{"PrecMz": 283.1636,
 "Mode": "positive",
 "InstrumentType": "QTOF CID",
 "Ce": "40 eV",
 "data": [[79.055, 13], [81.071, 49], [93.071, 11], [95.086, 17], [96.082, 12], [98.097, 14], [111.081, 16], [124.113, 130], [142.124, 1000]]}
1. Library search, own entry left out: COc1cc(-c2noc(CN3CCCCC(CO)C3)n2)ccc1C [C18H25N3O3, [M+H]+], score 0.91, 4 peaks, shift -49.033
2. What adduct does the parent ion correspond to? [M+H]+
3. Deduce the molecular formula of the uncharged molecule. C12H21F3N2O2
4. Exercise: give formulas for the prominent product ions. 142.124 C8H16NO+, 124.113 C8H14N+, 81.071 C6H9+
5. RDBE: 2
6. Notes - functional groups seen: amide; alcohol; tertiary amine; piperidine; trifluoromethyl
7. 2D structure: CN(CC(F)(F)F)C(=O)CN1CCCC(CCO)C1
